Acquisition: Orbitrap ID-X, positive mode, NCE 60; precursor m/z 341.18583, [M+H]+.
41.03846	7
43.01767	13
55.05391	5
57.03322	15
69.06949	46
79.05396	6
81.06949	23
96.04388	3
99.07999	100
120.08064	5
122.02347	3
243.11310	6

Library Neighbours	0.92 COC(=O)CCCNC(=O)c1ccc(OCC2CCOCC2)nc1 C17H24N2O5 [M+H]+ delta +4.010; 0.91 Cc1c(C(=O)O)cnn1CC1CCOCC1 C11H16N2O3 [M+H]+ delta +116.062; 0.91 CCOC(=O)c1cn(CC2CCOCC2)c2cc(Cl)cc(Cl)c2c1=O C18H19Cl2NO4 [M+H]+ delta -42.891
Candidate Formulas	C20H24N2O3 (-0.4 ppm), C10H22F2N8O3 (+0.8 ppm), C13H24N8OS (-2.4 ppm), C13H30ClN4O2P (-2.8 ppm), C13H21FN8O2 (+4.1 ppm); 19 CHNOPSFCl formulas within 5 ppm
Formula	C20H24N2O3
Smiles	CCN(C(=O)c1ccnc(OCC2CCOCC2)c1)c1ccccc1
